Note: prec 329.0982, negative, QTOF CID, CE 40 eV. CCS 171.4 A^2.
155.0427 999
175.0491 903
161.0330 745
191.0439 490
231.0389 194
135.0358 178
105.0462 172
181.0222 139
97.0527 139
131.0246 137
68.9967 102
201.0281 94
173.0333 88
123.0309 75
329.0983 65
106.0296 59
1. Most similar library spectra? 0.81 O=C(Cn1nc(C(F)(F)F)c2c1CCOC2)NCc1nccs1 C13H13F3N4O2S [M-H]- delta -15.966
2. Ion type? [M-H]-
3. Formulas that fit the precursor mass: C12H13F3N6O2 (+0.8 ppm), C13H22Cl2F2N2O (-6.8 ppm), C14H22ClF3OS (+6.9 ppm), C12H18F4N2O2S (+9.0 ppm); 71 CHNOPSFCl formulas within 10 ppm
4. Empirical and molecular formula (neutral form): C12H13F3N6O2
5. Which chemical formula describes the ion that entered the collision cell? C12H12F3N6O2-
6. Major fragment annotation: 231.0389 C9H6F3N2O2-, 191.0439 C7H6F3N2O-, 181.0222 C8H3F2N2O-, 175.0491 C7H6F3N2-, 161.0330 C6H4F3N2-, 155.0427 C7H5F2N2-, 105.0462 C6H5N2-, 68.9967 CF3-
7. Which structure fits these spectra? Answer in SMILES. Cn1cnnc1NC(=O)Cn1nc(C(F)(F)F)c2c1CCOC2
